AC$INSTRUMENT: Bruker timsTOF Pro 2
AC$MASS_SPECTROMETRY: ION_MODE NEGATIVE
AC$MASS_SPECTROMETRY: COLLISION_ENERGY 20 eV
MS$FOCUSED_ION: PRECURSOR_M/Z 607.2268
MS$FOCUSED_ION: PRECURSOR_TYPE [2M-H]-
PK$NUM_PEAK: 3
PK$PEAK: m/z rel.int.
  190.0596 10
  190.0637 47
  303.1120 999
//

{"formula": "C14H16N4O4", "smiles": "Cc1cc(C(=O)N2CCOCC2C(=O)O)c2cnn(C)c2n1"}
